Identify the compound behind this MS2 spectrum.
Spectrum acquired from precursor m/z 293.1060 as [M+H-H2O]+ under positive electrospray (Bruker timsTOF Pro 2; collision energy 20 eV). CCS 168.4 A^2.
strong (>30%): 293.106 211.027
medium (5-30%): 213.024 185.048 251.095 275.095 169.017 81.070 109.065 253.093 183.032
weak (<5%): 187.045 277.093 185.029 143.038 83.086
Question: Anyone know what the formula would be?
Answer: C15H19ClN2O3
Question: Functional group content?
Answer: amide, alcohol, benzene ring, aryl chloride
Question: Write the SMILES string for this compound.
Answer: CC(=O)Nc1cc(NC(=O)C2CCC(O)CC2)ccc1Cl
Question: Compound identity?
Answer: N-(4-chloro-3-acetamidophenyl)-4-hydroxycyclohexane-1-carboxamide
